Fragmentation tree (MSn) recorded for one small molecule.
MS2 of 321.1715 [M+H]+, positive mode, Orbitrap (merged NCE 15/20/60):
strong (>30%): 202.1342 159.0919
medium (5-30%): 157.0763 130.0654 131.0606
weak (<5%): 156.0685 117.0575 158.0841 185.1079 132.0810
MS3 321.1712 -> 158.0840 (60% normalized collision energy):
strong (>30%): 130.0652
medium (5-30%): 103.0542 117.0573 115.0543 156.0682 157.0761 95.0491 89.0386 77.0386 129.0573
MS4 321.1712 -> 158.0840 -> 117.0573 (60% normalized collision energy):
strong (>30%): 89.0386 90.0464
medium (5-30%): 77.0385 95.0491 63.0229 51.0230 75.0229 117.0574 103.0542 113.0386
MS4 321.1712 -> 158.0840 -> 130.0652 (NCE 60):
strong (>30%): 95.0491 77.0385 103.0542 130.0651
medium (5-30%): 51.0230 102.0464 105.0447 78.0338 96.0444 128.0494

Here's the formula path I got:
C19H21N4O+ -(C9H11N2O)-> C10H10N2+ -(C2H3N)-> C8H7N+
C19H21N4O+ -(C9H11N2O)-> C10H10N2+ -(CH2N)-> C9H8N+
Q: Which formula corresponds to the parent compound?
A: C19H20N4O
Q: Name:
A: iGOT1-01
Q: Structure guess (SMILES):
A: C1CN(c2cccc3[nH]ccc23)CCN1C(=O)Nc1ccccc1
